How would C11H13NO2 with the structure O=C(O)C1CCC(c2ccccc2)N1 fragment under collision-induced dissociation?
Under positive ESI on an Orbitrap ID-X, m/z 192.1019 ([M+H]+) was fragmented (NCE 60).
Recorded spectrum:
(55.0178 3)
(68.0494 4)
(79.0542 11)
(91.0542 26)
(103.0543 4)
(115.0543 9)
(117.0700 6)
(127.0546 6)
(128.0622 100)
(129.0699 86)
(145.0650 19)
